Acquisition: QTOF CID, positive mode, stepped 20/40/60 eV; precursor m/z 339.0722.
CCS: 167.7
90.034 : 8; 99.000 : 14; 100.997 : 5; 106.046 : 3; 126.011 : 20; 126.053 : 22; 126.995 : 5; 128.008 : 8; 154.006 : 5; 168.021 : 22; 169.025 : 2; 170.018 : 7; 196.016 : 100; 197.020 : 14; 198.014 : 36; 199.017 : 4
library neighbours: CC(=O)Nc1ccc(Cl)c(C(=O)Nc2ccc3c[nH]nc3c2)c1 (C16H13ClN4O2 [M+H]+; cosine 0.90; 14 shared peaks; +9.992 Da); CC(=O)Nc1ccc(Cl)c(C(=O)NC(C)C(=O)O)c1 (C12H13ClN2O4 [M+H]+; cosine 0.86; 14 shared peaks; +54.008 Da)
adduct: [M+H]+
candidate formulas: C13H14ClF3N2O3 (+1.2 ppm), C8H15Cl2F3N6O (+3.8 ppm), C9H18F3N2O4PS (-8.2 ppm); 109 CHNOPSFCl formulas within 10 ppm
formula: C13H14ClF3N2O3
precursor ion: C13H15ClF3N2O3+
smiles: CC(=O)Nc1ccc(Cl)c(C(=O)N(CCO)CC(F)(F)F)c1
